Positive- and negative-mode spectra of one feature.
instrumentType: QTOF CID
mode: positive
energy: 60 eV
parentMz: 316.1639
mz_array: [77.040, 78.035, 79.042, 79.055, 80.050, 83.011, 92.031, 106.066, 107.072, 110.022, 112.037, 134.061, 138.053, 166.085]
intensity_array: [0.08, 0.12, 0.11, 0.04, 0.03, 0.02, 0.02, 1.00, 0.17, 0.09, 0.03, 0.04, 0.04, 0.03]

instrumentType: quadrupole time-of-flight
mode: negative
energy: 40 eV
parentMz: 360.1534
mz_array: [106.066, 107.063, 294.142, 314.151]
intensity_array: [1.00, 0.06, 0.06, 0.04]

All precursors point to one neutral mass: 315.1566 from 316.1639 as [M+H]+; 315.1552 from 360.1534 as [M+HCOO]-.
Anyone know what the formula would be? C15H20F3N3O
Fragmentation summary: from the [M+HCOO]- precursor, 314.151 C15H19F3N3O-; 294.142 C15H18F2N3O-; 106.066 C7H8N-
What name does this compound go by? 2-(pyridin-3-yl)-N-[1-(2,2,2-trifluoroethyl)piperidin-4-yl]propanamide
Molecular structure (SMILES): CC(C(=O)NC1CCN(CC(F)(F)F)CC1)c1cccnc1
